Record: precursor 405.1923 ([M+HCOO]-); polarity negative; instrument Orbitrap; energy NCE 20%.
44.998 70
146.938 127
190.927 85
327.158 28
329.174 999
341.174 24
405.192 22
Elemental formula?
C21H28O5
Name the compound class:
Steroids and steroid derivatives / Hydroxysteroids
Proposed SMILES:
CC12C=CC(=O)C=C1CCC1C2C(O)CC2(C)C1CCC2(O)C(=O)CO
Compound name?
prednisolone
